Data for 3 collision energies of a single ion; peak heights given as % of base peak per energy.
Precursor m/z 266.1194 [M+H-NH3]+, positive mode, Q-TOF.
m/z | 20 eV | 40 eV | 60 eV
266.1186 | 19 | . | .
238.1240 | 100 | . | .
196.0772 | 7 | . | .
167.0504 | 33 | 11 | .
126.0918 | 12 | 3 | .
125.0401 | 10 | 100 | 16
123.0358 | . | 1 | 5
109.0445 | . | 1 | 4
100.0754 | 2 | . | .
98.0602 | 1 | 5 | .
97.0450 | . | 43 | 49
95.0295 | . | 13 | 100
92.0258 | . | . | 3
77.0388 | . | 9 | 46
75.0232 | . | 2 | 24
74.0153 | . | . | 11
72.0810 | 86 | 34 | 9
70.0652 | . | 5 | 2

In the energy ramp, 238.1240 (C13H17FNO2+) starts as the base peak and 95.0295 (C6H4F+) ends as it.
Assigned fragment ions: 238.1240 C13H17FNO2+, 167.0504 C9H8FO2+, 126.0918 C7H12NO+, 125.0401 C7H6FO+, 97.0450 C6H6F+, 95.0295 C6H4F+, 77.0388 C6H5+, 75.0232 C6H3+
Anyone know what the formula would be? C14H19FN2O3
Write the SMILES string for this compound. CC(C)(CNC(=O)CCOc1ccccc1F)C(N)=O
